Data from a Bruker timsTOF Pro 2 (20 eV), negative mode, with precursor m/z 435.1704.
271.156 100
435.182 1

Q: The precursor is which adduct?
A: [M+HCOO]-
Q: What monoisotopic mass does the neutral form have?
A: 390.1726
Q: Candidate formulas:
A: C19H26N4O3S (-0.9 ppm), C20H19FN8 (+1.3 ppm), C13H29Cl2FN6O2 (+2.3 ppm), C17H23FN8S (-7.3 ppm); 109 CHNOPSFCl formulas within 10 ppm
Q: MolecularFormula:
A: C19H26N4O3S
Q: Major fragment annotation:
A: 271.156 C15H19N4O-
Q: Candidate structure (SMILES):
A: Cc1nc2cc(C(=O)N3CCCCC3CN)ccc2n1C1CCS(=O)(=O)C1
